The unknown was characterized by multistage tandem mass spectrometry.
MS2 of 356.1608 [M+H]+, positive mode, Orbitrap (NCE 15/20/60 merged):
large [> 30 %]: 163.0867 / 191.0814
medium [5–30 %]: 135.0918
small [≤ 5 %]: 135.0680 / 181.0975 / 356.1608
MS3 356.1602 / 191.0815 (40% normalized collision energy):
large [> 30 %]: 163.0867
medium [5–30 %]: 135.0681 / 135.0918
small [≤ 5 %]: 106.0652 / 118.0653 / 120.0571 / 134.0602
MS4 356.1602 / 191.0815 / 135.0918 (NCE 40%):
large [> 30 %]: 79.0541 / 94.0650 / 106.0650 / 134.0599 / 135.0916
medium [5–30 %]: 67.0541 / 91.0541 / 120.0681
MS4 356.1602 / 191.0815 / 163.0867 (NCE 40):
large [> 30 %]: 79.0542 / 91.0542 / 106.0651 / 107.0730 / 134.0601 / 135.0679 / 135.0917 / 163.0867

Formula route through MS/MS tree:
C19H22N3O4+, minus C9H11NO2 gives C10H11N2O2+, minus C2O2 gives C8H11N2+
C19H22N3O4+, minus C9H11NO2 gives C10H11N2O2+, minus CO gives C9H11N2O+
formula: C19H21N3O4
smiles: O=C(Cn1nc2c(cc1=O)CCCC2)NC(Cc1ccccc1)C(=O)O
